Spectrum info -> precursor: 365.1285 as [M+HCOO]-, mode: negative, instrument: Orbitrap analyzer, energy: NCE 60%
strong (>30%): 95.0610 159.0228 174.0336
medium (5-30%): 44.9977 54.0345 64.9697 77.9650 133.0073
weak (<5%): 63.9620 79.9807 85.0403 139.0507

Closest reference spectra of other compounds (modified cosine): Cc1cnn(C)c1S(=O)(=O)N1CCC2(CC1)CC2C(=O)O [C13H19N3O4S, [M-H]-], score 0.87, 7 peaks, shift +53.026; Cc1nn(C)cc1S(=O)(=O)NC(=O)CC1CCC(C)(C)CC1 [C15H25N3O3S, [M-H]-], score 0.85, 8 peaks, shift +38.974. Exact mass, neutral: 320.1307. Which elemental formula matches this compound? C15H20N4O2S. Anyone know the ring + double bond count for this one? 8. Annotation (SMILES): Cc1nn(C)cc1S(=O)(=O)NCC1Cc2ccccc2CN1.
